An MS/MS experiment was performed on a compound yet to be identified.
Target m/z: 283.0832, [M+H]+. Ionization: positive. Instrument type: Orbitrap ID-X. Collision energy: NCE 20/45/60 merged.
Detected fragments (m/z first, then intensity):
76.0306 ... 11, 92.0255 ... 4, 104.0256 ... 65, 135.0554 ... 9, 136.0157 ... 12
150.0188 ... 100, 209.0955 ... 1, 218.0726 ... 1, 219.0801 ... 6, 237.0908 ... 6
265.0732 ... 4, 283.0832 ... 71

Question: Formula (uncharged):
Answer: C14H10N4O3
Question: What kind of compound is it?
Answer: Organoheterocyclic compounds > Benzimidazoles
Question: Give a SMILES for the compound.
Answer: O=C(Nc1nc2ccccc2[nH]1)c1cccc([N+](=O)[O-])c1
